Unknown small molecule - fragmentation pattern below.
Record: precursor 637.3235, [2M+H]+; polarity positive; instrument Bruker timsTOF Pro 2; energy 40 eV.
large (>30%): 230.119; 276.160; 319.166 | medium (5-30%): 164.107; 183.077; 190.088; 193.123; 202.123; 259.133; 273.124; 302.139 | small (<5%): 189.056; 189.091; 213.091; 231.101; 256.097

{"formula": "C17H22N2O4", "groups": "ester; urea; benzene ring", "smiles": "CCCOc1ccc(C2NC(=O)NC(C)=C2C(=O)OCC)cc1", "name": "ethyl 6-methyl-2-oxo-4-(4-propoxyphenyl)-1,2,3,4-tetrahydropyrimidine-5-carboxylate"}
